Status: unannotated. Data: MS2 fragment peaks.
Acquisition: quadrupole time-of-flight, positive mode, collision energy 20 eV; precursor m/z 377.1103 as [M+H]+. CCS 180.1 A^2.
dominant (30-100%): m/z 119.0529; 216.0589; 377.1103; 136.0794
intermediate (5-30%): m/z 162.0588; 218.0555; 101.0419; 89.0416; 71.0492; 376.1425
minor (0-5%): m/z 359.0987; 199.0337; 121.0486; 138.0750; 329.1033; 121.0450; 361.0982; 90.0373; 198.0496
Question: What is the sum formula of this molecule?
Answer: C16H22ClFN2O3S
Question: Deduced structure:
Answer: CSCC(CCO)NC(=O)NC1CCOC1c1ccc(Cl)c(F)c1
